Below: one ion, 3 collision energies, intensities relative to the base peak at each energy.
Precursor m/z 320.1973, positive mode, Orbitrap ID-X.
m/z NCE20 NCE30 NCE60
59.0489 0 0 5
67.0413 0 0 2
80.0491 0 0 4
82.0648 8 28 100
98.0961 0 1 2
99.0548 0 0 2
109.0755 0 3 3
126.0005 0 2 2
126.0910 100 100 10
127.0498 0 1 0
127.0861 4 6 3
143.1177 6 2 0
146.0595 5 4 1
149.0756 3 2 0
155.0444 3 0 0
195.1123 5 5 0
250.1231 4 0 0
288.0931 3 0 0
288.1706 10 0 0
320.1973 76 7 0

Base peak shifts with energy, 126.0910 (C7H12NO+) first, then 82.0648 (C5H8N+) at the top of the ramp.
Which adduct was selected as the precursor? [M+H]+
So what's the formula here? C17H25N3O3
Structure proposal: N(C(=O)CCC1CCNC1)c1cccc(NC(=O)C(C)OC)c1
